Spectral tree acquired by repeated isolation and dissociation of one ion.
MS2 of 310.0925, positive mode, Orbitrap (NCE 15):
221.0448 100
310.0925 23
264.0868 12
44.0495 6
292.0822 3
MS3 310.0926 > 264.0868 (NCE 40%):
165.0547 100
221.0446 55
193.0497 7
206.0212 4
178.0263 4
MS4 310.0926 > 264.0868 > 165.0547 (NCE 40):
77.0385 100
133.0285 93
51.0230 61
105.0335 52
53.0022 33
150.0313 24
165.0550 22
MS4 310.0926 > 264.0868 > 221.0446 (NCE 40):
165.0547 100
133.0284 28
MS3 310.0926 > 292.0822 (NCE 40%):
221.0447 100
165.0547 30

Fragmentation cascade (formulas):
C14H16NO7+ -(CH2O2)-> C13H14NO5+ -(C4H5NO2)-> C9H9O3+
C14H16NO7+ -(CH2O2)-> C13H14NO5+ -(C2H5N)-> C11H9O5+
C14H16NO7+ -(H2O)-> C14H14NO6+
Adduct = [M+H]+
Formula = C14H15NO7
Smiles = COc1c(O)c(C)cc2oc(NC(C)C(=O)O)c(O)c(=O)c12
